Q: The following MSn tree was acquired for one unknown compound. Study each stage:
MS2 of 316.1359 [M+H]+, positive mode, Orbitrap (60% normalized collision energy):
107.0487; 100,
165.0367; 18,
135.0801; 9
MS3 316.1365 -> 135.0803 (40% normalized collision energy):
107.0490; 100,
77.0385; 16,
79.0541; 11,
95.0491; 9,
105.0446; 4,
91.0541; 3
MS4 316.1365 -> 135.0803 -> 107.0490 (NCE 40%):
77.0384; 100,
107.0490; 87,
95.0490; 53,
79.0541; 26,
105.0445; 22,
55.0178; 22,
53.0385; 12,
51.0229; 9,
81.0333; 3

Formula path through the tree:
C18H22NO2S+ -(C9H11NOS)-> C9H11O+ -(C2H4)-> C7H7O+
Formula: C18H21NO2S. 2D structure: CCOc1ccc(CNC(=O)c2cc3c(s2)CCCC3)cc1.
